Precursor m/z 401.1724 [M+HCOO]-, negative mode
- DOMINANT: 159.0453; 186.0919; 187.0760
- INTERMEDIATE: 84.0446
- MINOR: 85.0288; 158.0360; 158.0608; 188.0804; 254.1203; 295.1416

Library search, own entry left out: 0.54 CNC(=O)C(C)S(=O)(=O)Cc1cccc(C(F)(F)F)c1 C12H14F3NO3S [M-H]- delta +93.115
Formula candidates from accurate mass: C20H24N2O4 (+1.7 ppm), C15H25ClN6O2 (+4.1 ppm), C10H22F6N6O (-4.9 ppm), C17H34Cl2OS (+9.7 ppm); 61 CHNOPSFCl formulas within 10 ppm
Give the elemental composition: C20H24N2O4
What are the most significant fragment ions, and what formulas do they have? 187.0760 C12H11O2-; 186.0919 C12H12NO-; 159.0453 C10H7O2-
Which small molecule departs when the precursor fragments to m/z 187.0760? C9H14N2O4
Best-matching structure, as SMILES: O=C(COc1ccc2oc3c(c2c1)CCCC3)NCCNC(=O)C1CC1
Which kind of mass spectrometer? Bruker timsTOF Pro 2
Collision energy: 60 eV
CCS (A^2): 196.8
